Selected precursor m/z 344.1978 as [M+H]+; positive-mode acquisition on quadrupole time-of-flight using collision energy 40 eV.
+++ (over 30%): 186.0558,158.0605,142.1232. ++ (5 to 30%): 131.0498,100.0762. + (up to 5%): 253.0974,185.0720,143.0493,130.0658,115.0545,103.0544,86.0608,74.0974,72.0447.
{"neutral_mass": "343.1896", "formula": "C19H25N3O3", "fragments": "186.0558 C11H8NO2+; 158.0605 C10H8NO+; 142.1232 C8H16NO+; 100.0762 C5H10NO+; 86.0608 C4H8NO+", "groups": "amide, benzene ring, pyridine", "smiles": "CCN(CC)C(=O)CCCNC(=O)Cc1cc2ccccc2c(=O)[nH]1", "name": "N,N-diethyl-4-[2-(1-oxo-1,2-dihydroisoquinolin-3-yl)acetamido]butanamide"}
